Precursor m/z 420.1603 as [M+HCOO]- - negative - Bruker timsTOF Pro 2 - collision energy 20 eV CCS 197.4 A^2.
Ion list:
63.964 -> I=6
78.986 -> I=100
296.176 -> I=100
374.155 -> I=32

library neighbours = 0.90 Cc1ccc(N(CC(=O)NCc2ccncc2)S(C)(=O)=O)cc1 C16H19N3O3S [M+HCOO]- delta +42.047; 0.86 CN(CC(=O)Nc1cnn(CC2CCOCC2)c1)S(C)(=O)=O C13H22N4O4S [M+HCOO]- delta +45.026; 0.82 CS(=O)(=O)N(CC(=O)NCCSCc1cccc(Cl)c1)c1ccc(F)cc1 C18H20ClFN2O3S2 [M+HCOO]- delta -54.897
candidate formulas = C19H25N3O3S (+1.2 ppm), C12H22FN9O2S (+5.3 ppm), C14H23ClFN7O2 (+9.4 ppm); 82 CHNOPSFCl formulas within 10 ppm
formula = C19H25N3O3S
fragments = 374.155 C19H24N3O3S-, 296.176 C18H22N3O-, 78.986 CH3O2S-, 63.964 O2S-
rdbe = 9
smiles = CC(NC(=O)CN(c1cccc(C#N)c1)S(C)(=O)=O)C1CC2CCC1C2
